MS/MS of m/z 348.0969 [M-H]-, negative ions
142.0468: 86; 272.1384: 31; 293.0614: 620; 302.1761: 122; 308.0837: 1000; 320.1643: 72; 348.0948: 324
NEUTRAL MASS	349.1038
CANDIDATE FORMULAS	C17H14F3N3O2 (+1.0 ppm), C12H17F6N3S (-1.6 ppm), C11H24FNO6S2 (+3.6 ppm), C11H17ClFN7O3 (-6.8 ppm); 87 CHNOPSFCl formulas within 10 ppm
FORMULA	C17H14F3N3O2
SMILES	COc1ccc(C(NC(=O)c2ccc3nccn3c2)C(F)(F)F)cc1
INSTRUMENT	Bruker timsTOF Pro 2
COLLISION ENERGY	20 eV
CCS	188.4
